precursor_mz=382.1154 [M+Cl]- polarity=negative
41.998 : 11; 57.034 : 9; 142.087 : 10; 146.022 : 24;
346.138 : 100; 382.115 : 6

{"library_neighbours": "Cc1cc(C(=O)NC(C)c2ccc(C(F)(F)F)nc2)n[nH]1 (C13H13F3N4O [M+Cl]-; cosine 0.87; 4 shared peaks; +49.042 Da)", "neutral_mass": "347.1457", "formula": "C15H20F3N3O3", "diagnostic_ions": "41.998 = cyanate", "rdbe": "6", "groups": "amide; alcohol; tertiary amine; pyridine; morpholine; trifluoromethyl", "smiles": "CC1COCC(CO)(CNC(=O)c2ccnc(C(F)(F)F)c2)N1C", "instrument": "Orbitrap ID-X, MSn scans merged into one pseudo-MS2", "collision_energy": "NCE 20/30/40/60 merged"}
